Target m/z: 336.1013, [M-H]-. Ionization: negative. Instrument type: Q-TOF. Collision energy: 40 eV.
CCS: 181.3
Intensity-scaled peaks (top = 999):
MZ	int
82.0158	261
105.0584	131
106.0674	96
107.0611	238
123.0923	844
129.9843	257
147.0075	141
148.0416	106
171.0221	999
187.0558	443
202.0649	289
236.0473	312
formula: C15H19N3O4S
smiles: N(c1cccc(C(=O)O)c1C)S(=O)(=O)c1cn(CC(C)C)cn1
